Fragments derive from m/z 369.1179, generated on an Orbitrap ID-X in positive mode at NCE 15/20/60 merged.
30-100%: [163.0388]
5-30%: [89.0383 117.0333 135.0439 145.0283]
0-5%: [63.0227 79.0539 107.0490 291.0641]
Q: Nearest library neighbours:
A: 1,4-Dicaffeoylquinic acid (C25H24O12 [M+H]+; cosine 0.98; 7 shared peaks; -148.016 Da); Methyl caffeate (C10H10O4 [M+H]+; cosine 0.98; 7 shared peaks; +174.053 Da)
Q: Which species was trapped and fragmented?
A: [M+H]+
Q: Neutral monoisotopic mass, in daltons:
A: 368.1107
Q: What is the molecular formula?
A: C17H20O9
Q: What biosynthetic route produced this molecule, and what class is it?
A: Shikimates and Phenylpropanoids > Phenylpropanoids (C6-C3) > Cinnamic acids and derivatives
Q: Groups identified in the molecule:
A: ester; phenol; alcohol; methoxy; benzene ring
Q: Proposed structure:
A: COC(=O)C1(O)CC(O)C(O)C(OC(=O)C=Cc2ccc(O)c(O)c2)C1
Q: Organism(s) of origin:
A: Sinoadina racemosa, Chimarrhis turbinata, Centaurea bracteata, Viburnum dilatatum and 14 more
